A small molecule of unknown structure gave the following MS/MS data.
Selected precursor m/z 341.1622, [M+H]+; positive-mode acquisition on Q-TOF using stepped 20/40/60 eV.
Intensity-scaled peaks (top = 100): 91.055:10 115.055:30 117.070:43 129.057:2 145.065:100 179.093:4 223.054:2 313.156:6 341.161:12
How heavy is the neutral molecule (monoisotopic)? 340.1535. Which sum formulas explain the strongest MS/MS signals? 179.093 C8H11N4O+, 145.065 C10H9O+, 117.070 C9H9+, 115.055 C9H7+, 91.055 C7H7+. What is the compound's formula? C18H20N4O3. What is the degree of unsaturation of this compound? 11. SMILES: O=C(NC1CC(C(=O)O)CC1n1ccnn1)c1cccc2c1CCC2.
